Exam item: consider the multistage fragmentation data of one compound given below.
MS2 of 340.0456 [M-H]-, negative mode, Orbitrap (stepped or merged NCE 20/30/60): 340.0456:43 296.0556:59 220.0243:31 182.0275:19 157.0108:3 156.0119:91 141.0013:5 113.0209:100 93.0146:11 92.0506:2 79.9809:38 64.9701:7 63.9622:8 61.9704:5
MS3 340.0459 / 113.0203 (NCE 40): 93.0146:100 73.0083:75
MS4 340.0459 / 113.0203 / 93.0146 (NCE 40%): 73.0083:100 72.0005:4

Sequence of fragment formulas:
C15H12F2NO4S-, minus C9H9NO4S gives C6H3F2-, minus FH gives C6H2F-
1. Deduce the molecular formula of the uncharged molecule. C15H13F2NO4S
2. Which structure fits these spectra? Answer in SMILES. CC(NS(=O)(=O)c1cccc(C(=O)O)c1)c1cc(F)ccc1F
3. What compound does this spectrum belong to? 3-{[1-(2,5-difluorophenyl)ethyl]sulfamoyl}benzoic acid
